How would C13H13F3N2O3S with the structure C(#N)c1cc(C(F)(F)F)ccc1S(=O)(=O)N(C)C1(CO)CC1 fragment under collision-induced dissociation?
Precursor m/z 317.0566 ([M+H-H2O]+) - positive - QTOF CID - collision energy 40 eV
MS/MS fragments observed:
faint [<5%]:
69.0583 [C4H7N+], 143.0763, 167.0701, 212.0721, 219.9821, 253.0925, 259.0128, 259.0174
moderate [5-30%]:
68.0500 [C4H6N+], 82.0659 [C5H8N+], 184.0370, 189.9932 [C7H3F3NS+]
intense [>30%]:
170.0218 [C8H3F3N+], 217.9885 [C8H3F3NOS+]
CCS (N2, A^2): 159.8
